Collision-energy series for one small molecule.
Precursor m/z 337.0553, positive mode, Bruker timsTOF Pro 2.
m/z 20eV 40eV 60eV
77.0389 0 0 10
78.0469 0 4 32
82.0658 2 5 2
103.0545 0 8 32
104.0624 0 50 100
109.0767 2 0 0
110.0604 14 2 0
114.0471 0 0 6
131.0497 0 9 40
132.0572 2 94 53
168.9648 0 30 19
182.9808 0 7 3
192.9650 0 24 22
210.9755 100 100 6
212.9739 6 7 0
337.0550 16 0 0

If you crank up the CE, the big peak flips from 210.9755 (C9H8BrO+) to 104.0624 (C8H8+).
- How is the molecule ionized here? [M+H]+
- Give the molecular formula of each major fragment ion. 210.9755 C9H8BrO+; 192.9650 C9H6Br+; 168.9648 C7H6Br+; 132.0572 C9H8O+; 131.0497 C9H7O+; 110.0604 C6H8NO+; 104.0624 C8H8+; 103.0545 C8H7+
- Give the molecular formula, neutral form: C15H17BrN2O2
- Tentative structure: CCc1nc(CNC(=O)c2cc(Br)ccc2CC)co1
